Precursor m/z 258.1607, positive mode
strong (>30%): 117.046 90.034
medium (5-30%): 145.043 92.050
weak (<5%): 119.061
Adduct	[M+H]+
Neutral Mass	257.1528
Formula	C15H19N3O
Fragments	119.061 C7H7N2+, 117.046 C7H5N2+, 92.050 C6H6N+
Smiles	O=C(c1cccc2[nH]ncc12)N1CCCCCCC1
Name	4-(azocane-1-carbonyl)-1H-indazole
Instrument	Bruker timsTOF Pro 2
Collision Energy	60 eV
Ccs	159.6
